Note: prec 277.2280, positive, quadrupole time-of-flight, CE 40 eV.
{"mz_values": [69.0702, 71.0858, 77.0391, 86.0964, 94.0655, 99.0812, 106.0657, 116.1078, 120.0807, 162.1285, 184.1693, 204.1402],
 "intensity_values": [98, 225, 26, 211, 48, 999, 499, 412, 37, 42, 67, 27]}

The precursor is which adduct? [M+H]+. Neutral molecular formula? C17H28N2O. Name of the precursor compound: 3,3-dimethyl-N-[3-methyl-2-(phenylamino)butyl]butanamide. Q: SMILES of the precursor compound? CC(C)C(CNC(=O)CC(C)(C)C)Nc1ccccc1.
